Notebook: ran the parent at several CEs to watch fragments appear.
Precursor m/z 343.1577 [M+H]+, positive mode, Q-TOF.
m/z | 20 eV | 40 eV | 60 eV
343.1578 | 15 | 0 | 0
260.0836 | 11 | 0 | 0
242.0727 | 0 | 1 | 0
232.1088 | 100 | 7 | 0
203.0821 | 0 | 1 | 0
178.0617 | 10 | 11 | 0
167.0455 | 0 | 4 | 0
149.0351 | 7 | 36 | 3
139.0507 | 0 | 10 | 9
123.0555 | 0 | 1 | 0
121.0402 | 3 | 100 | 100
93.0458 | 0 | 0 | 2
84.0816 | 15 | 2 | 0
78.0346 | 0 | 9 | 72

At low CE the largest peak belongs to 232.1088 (C12H14N3O2+); by high CE, 121.0402 (C6H5N2O+) is largest.
Main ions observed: 232.1088 C12H14N3O2+; 178.0617 C8H8N3O2+; 149.0351 C7H5N2O2+; 121.0402 C6H5N2O+; 84.0816 C5H10N+. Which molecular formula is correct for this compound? C18H19FN4O2. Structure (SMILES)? c1cc(C(N)=O)cnc1C(=O)N1CCC(Nc2ccccc2F)CC1.
